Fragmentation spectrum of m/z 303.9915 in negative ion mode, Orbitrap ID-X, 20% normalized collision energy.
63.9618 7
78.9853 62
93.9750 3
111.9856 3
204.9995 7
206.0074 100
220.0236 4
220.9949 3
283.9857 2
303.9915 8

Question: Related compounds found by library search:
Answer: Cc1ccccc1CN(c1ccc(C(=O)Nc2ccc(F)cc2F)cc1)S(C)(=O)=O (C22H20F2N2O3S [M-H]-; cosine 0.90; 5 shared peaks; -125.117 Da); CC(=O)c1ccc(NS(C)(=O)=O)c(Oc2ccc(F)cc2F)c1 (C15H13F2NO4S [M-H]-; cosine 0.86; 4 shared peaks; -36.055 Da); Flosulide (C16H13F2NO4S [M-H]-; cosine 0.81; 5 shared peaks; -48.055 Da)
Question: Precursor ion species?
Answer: [M-H]-
Question: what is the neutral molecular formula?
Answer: C11H9F2NO3S2
Question: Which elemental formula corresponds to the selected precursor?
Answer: C11H8F2NO3S2-
Question: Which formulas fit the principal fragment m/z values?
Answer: 206.0074 C10H5FNOS-, 78.9853 CH3O2S-, 63.9618 O2S-
Question: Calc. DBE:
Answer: 7
Question: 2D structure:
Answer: CS(=O)(=O)Nc1sccc1Oc1ccc(F)cc1F
